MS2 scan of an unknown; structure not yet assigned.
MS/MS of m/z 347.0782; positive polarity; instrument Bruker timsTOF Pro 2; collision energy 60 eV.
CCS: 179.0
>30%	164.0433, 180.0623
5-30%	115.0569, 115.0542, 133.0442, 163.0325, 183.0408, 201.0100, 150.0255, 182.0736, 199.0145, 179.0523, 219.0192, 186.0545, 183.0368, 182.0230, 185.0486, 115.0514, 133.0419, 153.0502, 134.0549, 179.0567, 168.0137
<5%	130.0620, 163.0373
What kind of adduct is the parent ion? [M+H]+. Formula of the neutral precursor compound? C15H14ClF3N2O2. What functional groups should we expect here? amide; lactam; benzene ring; trifluoromethyl; aryl chloride. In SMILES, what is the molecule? O=C1CC(C(=O)NC2(c3cc(C(F)(F)F)ccc3Cl)CC2)CN1.
